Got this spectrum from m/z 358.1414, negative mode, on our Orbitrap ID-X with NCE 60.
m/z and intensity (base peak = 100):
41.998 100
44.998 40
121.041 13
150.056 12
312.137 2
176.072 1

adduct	[M+HCOO]-
candidate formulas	C10H19N9OS (-0.4 ppm), C11H25Cl2N5O (-1.3 ppm), C17H19N3O3 (+1.8 ppm), C14H20FN3O4 (-1.9 ppm), C14H23ClF3NO (+3.7 ppm); 16 CHNOPSFCl formulas within 5 ppm
formula	C17H19N3O3
fragments	150.056 C8H8NO2-, 121.041 C6H5N2O-, 41.998 CNO-
smiles	COc1cccc(C(=O)NCCCNC(=O)c2ccncc2)c1
name	N-{3-[(3-methoxybenzoyl)amino]propyl}isonicotinamide
